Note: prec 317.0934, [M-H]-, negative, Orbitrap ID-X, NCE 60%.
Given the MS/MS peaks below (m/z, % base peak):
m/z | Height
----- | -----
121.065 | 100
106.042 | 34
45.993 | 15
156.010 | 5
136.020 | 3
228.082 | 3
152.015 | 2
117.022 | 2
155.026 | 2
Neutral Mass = 318.1016
Formula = C16H15FN2O4
Smiles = c1c(NC(=O)COc2ccc(CC)cc2)ccc(F)c1[N+](=O)[O-]
